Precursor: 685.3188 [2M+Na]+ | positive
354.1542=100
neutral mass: 331.1644
formula: C16H21N5O3
instrument: Bruker timsTOF Pro 2
collision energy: stepped 20/40/60 eV
ccs: 237.8
